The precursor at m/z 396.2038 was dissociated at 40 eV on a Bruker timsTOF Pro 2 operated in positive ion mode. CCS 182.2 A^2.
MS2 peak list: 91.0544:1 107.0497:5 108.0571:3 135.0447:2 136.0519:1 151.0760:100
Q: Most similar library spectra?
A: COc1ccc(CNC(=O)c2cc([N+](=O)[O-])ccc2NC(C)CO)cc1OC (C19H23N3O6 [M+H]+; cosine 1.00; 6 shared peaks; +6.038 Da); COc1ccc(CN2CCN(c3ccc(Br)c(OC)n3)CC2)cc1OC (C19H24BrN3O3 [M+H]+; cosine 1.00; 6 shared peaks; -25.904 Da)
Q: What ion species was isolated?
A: [M+H]+
Q: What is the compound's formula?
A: C21H25N5O3
Q: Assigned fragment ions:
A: 151.0760 C9H11O2+, 107.0497 C7H7O+
Q: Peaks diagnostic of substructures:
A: 107.0497 = hydroxybenzyl
Q: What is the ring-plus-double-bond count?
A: 12
Q: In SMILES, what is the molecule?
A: COc1ccc(Cn2ncc(C)c2NC(=O)c2cc(N(C)C)ccn2)cc1OC
Q: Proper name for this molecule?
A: N-{1-[(3,4-dimethoxyphenyl)methyl]-4-methyl-1H-pyrazol-5-yl}-4-(dimethylamino)pyridine-2-carboxamide
